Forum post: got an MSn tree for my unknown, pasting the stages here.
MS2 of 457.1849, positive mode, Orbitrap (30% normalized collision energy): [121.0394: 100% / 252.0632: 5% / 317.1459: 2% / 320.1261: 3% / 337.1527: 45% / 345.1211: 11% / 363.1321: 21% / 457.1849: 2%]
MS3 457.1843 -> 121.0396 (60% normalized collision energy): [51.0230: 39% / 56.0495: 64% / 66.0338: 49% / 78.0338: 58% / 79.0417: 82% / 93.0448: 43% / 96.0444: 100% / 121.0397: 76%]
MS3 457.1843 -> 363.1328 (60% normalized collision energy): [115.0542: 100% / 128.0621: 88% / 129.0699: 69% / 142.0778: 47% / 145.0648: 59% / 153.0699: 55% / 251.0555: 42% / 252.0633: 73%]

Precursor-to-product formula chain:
C24H24F3N4O2+ -(C18H19F3N2O)-> C6H5N2O+
C24H24F3N4O2+ -(C5H6N2)-> C19H18F3N2O2+
1. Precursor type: [M+H]+
2. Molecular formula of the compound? C24H23F3N4O2
3. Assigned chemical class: Piperidines / Benzylpiperidines
4. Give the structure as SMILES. O=C(Nc1cccnc1)N1CCC(Cc2cccc(Oc3ccc(C(F)(F)F)cn3)c2)CC1
